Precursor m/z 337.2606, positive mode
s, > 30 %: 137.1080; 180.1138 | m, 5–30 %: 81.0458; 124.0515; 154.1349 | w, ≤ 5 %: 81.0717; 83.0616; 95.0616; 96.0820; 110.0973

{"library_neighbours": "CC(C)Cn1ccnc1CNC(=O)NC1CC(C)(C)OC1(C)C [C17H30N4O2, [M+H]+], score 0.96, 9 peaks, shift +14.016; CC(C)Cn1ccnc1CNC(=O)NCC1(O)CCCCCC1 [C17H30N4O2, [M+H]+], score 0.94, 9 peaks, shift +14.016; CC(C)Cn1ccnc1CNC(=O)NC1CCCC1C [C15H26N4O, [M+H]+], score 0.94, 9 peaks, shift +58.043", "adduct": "[M+H]+", "neutral_mass": "336.2525", "formula": "C18H32N4O2", "precursor_ion": "C18H33N4O2+", "fragments": "180.1138 C9H14N3O+, 154.1349 C8H16N3+, 137.1080 C8H13N2+, 124.0515 C5H6N3O+, 81.0458 C4H5N2+", "smiles": "CC(C)Cn1ccnc1CNC(=O)NC(C)(CO)C1CCCCC1", "instrument": "Bruker timsTOF Pro 2", "collision_energy": "40 eV", "ccs": "186.9"}
